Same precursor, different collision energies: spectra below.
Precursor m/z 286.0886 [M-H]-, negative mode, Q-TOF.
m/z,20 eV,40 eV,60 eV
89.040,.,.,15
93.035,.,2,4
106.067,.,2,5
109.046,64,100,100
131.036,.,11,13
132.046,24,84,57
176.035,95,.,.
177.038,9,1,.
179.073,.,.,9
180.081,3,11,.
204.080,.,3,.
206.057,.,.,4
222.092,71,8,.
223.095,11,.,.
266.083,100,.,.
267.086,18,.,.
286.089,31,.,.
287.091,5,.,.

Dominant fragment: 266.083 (C16H12NO3-) at low energy, 109.046 (C7H6F-) at high energy.
What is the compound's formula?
C16H14FNO3
Putative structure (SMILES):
Cc1cc(C(=O)O)ccc1NC(=O)Cc1ccccc1F
